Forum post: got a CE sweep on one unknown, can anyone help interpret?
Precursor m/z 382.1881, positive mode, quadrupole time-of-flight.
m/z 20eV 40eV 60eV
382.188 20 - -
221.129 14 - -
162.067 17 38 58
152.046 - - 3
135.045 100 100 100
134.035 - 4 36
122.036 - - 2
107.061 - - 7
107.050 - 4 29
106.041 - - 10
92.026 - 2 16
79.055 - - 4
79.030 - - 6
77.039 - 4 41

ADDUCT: [M+H]+
FRAGMENTS: 221.129 C12H17N2O2+; 162.067 C8H8N3O+; 135.045 C8H7O2+; 134.035 C6H4N3O+; 107.050 C7H7O+; 77.039 C6H5+
FORMULA: C20H23N5O3
SMILES: c1(C(=O)N2CCN(C(=O)Nc3cnc(C4CC4)nc3)CC2)ccc(OC)cc1
